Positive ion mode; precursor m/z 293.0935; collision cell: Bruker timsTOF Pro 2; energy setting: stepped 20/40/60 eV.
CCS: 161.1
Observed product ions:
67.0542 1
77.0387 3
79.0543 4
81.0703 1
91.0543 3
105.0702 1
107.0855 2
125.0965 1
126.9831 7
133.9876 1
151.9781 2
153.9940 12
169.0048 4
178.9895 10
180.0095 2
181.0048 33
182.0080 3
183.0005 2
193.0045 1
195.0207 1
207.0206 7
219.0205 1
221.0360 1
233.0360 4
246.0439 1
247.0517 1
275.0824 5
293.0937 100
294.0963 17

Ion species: [M+H]+
Exact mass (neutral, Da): 292.0857
Which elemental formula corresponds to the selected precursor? C12H16F3N2OS+
Composition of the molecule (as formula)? C12H15F3N2OS
Enter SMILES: OC1(C2CCN(c3ncc(C(F)(F)F)s3)CC2)CC1
